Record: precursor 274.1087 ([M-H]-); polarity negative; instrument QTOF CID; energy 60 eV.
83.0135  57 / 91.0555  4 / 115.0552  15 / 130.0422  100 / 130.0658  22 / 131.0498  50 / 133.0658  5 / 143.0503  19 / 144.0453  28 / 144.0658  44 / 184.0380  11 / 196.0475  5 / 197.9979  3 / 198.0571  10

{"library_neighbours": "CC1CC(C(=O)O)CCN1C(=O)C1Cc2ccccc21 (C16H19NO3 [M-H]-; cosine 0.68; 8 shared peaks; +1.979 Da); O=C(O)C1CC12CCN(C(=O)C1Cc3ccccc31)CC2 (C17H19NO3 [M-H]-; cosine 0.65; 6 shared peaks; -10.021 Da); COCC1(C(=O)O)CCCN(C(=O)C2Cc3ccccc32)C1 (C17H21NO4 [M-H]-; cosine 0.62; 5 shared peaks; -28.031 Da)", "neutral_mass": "275.1158", "candidate_formulas": "C15H17NO4 (+0.8 ppm), C13H22FNS2 (-6.5 ppm), C9H19F2NO6 (-7.5 ppm), C13H16F3NO2 (+9.7 ppm); 18 CHNOPSFCl formulas within 10 ppm", "formula": "C15H17NO4", "fragments": "131.0498 C9H7O-, 130.0422 C9H6O-, 83.0135 C4H3O2-", "rdbe": "8", "smiles": "O=C(O)CC1COCCN1C(=O)C1Cc2ccccc21"}
